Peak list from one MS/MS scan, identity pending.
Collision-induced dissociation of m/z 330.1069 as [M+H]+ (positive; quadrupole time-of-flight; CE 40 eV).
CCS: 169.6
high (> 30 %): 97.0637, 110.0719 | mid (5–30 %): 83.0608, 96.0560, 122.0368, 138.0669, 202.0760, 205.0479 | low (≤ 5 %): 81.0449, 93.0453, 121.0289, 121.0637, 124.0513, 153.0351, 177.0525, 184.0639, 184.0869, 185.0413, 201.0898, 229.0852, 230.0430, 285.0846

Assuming [M+H]+, subtracting the adduct gives 330.1069 - 1.0073 = 329.0996 Da for the neutral.
Elemental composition C14H14F3N3O3 (+2.7 ppm, RDBE 8), picked from 61 formulas within 10 ppm.
Annotated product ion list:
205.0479 C9H8F3O2+, loss of C5H7N3O
185.0413 C9H7F2O2+, loss of C5H8FN3O
177.0525 C8H8F3O+, loss of C6H7N3O2
121.0289 C7H5O2+, loss of C7H10F3N3O
97.0637 C6H9O+, loss of C8H6F3N3O2
96.0560 C4H6N3+, loss of C10H9F3O3
83.0608 C4H7N2+, loss of C10H8F3NO3
Each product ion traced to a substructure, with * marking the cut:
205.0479 *COc1ccccc1OCC(F)(F)F
177.0525 *c1ccccc1OCC(F)(F)F
96.0560 *Nc1cc(C)n[nH]1
83.0608 *c1cc(C)n[nH]1
Correct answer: c1(OCC(F)(F)F)ccccc1OCC(=O)Nc1cc(C)n[nH]1 with formula C14H14F3N3O3
